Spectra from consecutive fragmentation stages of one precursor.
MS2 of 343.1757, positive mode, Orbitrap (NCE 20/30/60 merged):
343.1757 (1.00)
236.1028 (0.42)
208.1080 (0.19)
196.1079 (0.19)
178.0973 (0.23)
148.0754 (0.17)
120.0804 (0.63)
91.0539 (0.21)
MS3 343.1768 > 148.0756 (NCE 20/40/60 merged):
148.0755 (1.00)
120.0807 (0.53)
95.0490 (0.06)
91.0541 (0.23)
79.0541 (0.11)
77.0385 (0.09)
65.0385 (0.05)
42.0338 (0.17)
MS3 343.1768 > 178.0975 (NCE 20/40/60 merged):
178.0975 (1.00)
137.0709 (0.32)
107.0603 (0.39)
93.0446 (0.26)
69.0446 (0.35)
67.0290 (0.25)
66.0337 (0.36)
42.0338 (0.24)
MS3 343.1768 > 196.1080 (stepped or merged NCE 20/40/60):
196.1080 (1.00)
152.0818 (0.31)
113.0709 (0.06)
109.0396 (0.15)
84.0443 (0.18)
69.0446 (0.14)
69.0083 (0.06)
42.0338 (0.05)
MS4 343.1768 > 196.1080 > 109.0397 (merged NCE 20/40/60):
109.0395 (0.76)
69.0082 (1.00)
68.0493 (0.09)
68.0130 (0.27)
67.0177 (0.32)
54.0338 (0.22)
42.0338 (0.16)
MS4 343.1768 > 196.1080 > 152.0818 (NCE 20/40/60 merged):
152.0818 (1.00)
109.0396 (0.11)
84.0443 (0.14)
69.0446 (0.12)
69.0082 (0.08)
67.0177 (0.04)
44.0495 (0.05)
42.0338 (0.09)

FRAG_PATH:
C18H23N4O3+ -(C9H13N3O2)-> C9H10NO+
C18H23N4O3+ -(C9H11NO2)-> C9H12N3O+
C18H23N4O3+ -(C9H9NO)-> C9H14N3O2+ -(C4H9NO)-> C5H5N2O+
C18H23N4O3+ -(C9H9NO)-> C9H14N3O2+ -(C2H4O)-> C7H10N3O+
Question: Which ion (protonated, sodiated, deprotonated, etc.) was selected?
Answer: [M+H]+
Question: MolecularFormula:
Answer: C18H22N4O3
Question: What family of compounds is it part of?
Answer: Benzenoids > Benzene and substituted derivatives > Anilides
Question: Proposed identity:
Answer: N-METHYL-2-[4-METHYL-2-(MORPHOLIN-4-YL)-6-OXO-1,6-DIHYDROPYRIMIDIN-1-YL]-N-PHENYLACETAMIDE
Question: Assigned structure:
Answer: c1(C)cc(=O)n(CC(=O)N(C)c2ccccc2)c(N2CCOCC2)n1
